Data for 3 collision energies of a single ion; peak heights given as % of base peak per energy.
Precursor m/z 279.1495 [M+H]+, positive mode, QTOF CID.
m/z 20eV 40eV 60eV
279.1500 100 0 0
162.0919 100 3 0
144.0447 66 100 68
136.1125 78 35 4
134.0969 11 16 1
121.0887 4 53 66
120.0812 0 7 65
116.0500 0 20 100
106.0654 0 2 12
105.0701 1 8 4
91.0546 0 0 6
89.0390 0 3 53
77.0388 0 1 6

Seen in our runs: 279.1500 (C18H19N2O+) tops the low-energy scan, 116.0500 (C8H6N+) tops the high-energy scan.
1. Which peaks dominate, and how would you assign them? 162.0919 C10H12NO+; 144.0447 C9H6NO+; 136.1125 C9H14N+; 134.0969 C9H12N+; 121.0887 C8H11N+; 120.0812 C8H10N+; 116.0500 C8H6N+; 89.0390 C7H5+
2. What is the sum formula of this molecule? C18H18N2O
3. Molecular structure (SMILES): Cc1cc(C)cc(N(C)C(=O)c2c[nH]c3ccccc23)c1
